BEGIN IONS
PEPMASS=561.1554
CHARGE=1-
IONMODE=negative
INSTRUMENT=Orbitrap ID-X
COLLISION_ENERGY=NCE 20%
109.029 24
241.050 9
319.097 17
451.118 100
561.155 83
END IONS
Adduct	[M-H]-
Formula	C34H26O8
Np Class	Shikimates and Phenylpropanoids; Isoflavonoids
Smiles	c1c(-c2cc3ccc(O)cc3o2)cc(O)c2c1OC1(c3ccc(O)cc3O)Oc3cc(O)ccc3C3CC(C)=CC2C31
Name	Albanol A
